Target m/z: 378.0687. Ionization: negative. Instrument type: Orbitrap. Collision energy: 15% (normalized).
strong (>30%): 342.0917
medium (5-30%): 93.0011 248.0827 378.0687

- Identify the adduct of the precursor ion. [M+Cl]-
- Exact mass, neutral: 343.0991
- Identify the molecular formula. C17H17N3O3S
- Moieties: amide; sulfone; benzene ring; imidazole
- Proposed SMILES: c1(CNC(=O)CS(C)(=O)=O)ccc(-n2cnc3ccccc32)cc1
